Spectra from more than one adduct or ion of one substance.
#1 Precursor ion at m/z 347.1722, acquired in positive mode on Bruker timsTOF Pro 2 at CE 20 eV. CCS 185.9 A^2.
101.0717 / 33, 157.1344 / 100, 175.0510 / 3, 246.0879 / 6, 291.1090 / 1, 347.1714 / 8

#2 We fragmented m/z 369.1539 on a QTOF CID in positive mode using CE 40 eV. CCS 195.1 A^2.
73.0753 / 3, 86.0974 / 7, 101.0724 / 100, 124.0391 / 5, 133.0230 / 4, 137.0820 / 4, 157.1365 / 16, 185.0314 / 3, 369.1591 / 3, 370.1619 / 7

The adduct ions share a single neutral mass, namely 346.1649 from 347.1722 as [M+H]+; 346.1647 from 369.1539 as [M+Na]+.
{"formula": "C17H22N4O4", "fragments": "from the [M+H]+ precursor, 246.0879 C12H12N3O3+; 175.0510 C9H7N2O2+; 157.1344 C8H17N2O+; 101.0717 C4H9N2O+", "smiles": "CN(CC(=O)NC(C)(C)C)Cc1nc(-c2ccc3c(c2)OCO3)no1"}
